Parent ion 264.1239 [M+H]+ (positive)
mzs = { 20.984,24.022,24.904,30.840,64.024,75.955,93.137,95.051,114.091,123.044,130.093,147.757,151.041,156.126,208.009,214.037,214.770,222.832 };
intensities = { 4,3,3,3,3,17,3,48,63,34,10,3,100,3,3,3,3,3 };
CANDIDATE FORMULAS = C11H18FNO5 (-1.1 ppm), C14H17NO4 (+3.3 ppm), C9H18ClN5O2 (+6.5 ppm), C14H18ClN3 (-8.7 ppm), C11H21NO4S (-9.5 ppm); 16 CHNOPSFCl formulas within 10 ppm
FORMULA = C14H17NO4
PRECURSOR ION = C14H18NO4+
SMILES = COc1ccc(O)c(C(=O)N2CCOCC23CC3)c1
NAME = 4-methoxy-2-{7-oxa-4-azaspiro[2.5]octane-4-carbonyl}phenol
INSTRUMENT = Bruker timsTOF Pro 2
COLLISION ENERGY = 40 eV
